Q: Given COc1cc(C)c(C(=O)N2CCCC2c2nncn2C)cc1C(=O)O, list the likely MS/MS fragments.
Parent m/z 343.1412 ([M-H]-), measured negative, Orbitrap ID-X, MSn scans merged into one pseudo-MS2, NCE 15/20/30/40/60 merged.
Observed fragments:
343.1410:16 299.1511:100 242.0934:15 203.0825:3 177.0781:36 149.0833:7 149.0468:10 147.0675:2 137.0832:19 135.0677:21 122.0723:2 121.0658:3 108.0203:2 106.0423:4 94.0411:13 93.0207:7 68.0253:9 55.0298:15 41.9984:5 41.0144:3
